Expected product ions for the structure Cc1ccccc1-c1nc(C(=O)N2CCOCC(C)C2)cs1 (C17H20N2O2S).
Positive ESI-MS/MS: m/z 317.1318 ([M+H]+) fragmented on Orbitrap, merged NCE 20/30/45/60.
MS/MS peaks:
#ProductMz	RA
56.979	10.6
84.974	3.8
98.096	3.6
116.049	4.6
117.057	2.3
130.065	5.6
134.018	2.8
140.049	7.8
141.057	2.6
142.065	2.8
147.026	17.9
173.030	3.9
174.037	30.4
220.043	100.0
245.074	3.5
317.132	65.0
